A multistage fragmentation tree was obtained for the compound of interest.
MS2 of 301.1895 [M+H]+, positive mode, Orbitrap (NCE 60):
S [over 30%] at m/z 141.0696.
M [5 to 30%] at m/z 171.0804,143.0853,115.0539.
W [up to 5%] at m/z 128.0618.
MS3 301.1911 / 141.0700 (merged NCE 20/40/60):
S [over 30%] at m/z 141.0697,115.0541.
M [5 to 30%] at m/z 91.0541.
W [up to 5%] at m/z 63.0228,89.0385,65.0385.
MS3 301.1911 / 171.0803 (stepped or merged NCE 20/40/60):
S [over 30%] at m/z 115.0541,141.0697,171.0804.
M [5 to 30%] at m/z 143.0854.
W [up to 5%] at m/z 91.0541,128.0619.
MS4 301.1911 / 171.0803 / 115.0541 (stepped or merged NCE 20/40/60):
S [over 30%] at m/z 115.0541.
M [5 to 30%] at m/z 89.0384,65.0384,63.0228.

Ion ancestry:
C18H25N2O2+, minus C7H16N2O2 gives C11H9+
C18H25N2O2+, minus C6H14N2O gives C12H11O+, minus C3H4O gives C9H7+
Which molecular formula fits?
C18H24N2O2
Deduced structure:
COc1ccc2ccccc2c1CNCCN1CCOCC1
What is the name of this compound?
N-[(2-methoxynaphthalen-1-yl)methyl]-2-(morpholin-4-yl)ethanamine
